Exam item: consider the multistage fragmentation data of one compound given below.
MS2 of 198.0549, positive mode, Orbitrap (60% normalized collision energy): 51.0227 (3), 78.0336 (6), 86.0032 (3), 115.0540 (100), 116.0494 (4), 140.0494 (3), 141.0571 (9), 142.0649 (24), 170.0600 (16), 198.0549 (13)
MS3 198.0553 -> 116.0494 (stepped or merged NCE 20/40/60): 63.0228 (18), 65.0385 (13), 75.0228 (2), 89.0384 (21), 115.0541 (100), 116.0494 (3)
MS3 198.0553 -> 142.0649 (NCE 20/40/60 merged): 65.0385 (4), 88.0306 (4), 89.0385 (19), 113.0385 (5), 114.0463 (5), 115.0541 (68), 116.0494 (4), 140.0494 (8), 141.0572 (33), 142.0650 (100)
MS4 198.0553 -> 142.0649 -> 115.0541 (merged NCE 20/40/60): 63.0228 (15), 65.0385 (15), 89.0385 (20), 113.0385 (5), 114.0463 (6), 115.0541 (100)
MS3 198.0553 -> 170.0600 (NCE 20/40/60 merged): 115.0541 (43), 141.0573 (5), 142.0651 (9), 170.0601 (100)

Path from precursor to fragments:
C12H8NO2+ -(C2O2)-> C10H8N+ -(CHN)-> C9H7+
C12H8NO2+ -(CO)-> C11H8NO+
ADDUCT: [M+H-H2O]+
FORMULA: C12H9NO3
SMILES: O=C(O)c1ncccc1Oc1ccccc1
